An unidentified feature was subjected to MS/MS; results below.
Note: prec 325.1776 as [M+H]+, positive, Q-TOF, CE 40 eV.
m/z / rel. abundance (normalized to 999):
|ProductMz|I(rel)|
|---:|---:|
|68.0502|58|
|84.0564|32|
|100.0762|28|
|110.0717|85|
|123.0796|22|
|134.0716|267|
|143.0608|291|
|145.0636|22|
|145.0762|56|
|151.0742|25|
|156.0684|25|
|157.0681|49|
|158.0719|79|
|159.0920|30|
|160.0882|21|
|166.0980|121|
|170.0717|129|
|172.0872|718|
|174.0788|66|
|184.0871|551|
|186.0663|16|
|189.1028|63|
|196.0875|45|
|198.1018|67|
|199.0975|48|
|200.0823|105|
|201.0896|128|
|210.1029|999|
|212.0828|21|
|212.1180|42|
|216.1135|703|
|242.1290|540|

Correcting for [M+H]+, the parent compound comes out at 325.1776 - 1.0073 = 324.1703 Da.
35 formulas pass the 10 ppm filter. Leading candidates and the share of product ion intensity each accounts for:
C17H20N6O +1.4 ppm, 95%
C14H21FN6O2 -2.1 ppm, 51%
C16H24F4O2 -2.8 ppm, 75%
C9H24N8O3S +3.4 ppm, 61%
C14H24N6OS -9.0 ppm, 51%
With C17H20N6O, the peak at m/z 143.0608 becomes C9H7N2+; with C16H24F4O2 it stays unassigned.
Fragment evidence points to C17H20N6O; deviation +1.4 ppm, 11 rings plus double bonds.
Formulas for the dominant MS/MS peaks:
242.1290 C14H16N3O+, loss of C3H5N3
216.1135 C12H14N3O+, loss of C5H7N3
210.1029 C13H12N3+, loss of C4H9N3O
184.0871 C11H10N3+, loss of C6H11N3O
172.0872 C10H10N3+, loss of C7H11N3O
143.0608 C9H7N2+, loss of C8H14N4O
134.0716 C7H8N3+, loss of C10H13N3O
Each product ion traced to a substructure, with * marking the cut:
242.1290 *C1CC(OC)CN1c1ncnc2cccc(C)c12
216.1135 *C(CN(*)c1ncnc2cccc(C)c12)OC
210.1029 *C1CC(*)N(c2ncnc3cccc(C)c23)C1
172.0872 *CN(*)c1ncnc2cccc(C)c12
What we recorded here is 4-[(2S,4R)-4-methoxy-2-(4-methyl-4H-1,2,4-triazol-3-yl)pyrrolidin-1-yl]-5-methylquinazoline, with formula C17H20N6O and SMILES COC1CC(c2nncn2C)N(c2ncnc3cccc(C)c23)C1.
